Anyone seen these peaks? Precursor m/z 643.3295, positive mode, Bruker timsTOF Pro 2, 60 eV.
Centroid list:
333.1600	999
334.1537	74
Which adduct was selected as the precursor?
[2M+Na]+
So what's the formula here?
C16H23FN2O3
Double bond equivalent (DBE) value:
6
